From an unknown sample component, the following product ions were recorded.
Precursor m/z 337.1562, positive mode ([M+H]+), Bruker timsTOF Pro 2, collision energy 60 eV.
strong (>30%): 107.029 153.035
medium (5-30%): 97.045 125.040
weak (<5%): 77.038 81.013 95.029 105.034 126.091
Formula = C17H21FN2O4
Smiles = CNC(=O)C12CCOCC1CN(C(=O)c1ccc(CO)c(F)c1)C2
